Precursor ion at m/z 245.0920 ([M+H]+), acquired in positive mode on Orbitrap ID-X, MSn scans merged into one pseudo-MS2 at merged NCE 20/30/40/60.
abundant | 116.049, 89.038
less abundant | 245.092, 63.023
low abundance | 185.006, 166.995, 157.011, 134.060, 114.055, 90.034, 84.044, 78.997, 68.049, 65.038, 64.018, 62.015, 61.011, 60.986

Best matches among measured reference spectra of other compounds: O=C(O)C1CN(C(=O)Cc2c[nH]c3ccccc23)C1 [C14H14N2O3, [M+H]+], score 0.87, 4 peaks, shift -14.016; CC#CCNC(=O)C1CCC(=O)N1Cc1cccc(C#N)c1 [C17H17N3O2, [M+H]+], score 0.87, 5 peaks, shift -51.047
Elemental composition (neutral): C13H12N2O3
Which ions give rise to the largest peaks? 116.049 C8H6N+; 89.038 C7H5+; 64.018 C4H2N+
Proposed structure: N#Cc1cccc(CN2C(=O)CCC2C(=O)O)c1
